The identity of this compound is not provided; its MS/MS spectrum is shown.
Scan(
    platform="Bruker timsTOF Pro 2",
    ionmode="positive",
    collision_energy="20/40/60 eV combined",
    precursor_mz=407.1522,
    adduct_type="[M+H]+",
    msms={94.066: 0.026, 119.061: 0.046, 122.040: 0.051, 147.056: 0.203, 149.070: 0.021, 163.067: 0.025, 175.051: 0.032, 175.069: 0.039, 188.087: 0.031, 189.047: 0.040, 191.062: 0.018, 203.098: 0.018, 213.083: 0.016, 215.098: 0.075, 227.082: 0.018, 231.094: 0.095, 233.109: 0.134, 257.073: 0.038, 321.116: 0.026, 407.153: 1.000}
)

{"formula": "C22H19FN4O3", "smiles": "O=C1Cc2cc(NC(=O)C3CCOC3c3cnn(-c4ccccc4F)c3)ccc2N1", "name": "(2S,3S)-2-[1-(2-fluorophenyl)-1H-pyrazol-4-yl]-N-(2-oxo-2,3-dihydro-1H-indol-5-yl)oxolane-3-carboxamide"}
